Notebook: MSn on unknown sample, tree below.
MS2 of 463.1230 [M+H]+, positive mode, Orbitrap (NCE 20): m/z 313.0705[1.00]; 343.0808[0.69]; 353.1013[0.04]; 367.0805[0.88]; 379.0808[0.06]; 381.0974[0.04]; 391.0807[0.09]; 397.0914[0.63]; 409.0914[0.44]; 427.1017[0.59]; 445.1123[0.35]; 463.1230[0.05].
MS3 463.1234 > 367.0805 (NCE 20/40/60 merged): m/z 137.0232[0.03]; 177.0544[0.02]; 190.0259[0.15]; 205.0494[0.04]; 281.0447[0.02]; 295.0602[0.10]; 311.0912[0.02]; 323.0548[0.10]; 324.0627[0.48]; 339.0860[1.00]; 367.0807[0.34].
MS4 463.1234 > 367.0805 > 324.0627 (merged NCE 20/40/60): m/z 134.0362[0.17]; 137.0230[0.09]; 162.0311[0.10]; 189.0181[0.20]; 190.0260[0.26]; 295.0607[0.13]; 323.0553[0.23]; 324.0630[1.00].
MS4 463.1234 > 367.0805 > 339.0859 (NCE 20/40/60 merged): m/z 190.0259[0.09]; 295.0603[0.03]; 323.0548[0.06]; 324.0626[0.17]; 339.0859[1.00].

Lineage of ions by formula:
C22H23O11+ -(C2H8O4)-> C20H15O7+ -(C2H3O)-> C18H12O6+
C22H23O11+ -(C2H8O4)-> C20H15O7+ -(CO)-> C19H15O6+
Question: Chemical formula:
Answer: C22H22O11
Question: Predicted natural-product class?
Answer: Shikimates and Phenylpropanoids / Flavonoids / Flavones
Question: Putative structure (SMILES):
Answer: COc1cc2oc(-c3ccc(O)c(O)c3)cc(=O)c2c(O)c1C1OC(CO)C(O)C(O)C1O
Question: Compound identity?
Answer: Swertiajaponin
Question: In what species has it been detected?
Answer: Swertia japonica, Swertia leducii, Knautia montana, Cephalaria leucantha, among others
